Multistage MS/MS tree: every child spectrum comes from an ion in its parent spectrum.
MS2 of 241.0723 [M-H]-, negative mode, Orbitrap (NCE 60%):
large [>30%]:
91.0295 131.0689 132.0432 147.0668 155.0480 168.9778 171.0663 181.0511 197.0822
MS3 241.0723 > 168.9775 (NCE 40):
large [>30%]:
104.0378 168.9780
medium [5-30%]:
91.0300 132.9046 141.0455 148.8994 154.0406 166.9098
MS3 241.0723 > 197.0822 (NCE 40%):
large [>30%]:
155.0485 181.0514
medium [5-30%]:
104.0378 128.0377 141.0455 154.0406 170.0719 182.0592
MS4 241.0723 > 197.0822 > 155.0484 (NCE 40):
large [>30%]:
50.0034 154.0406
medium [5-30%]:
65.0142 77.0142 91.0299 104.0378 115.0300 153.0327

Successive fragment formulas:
C12H9N4O2- -(CO2)-> C11H9N4- -(C2H4N)-> C9H5N3-
formula: C12H10N4O2
smiles: Cn1cc(-c2cn3ccc(C(=O)O)cc3n2)cn1
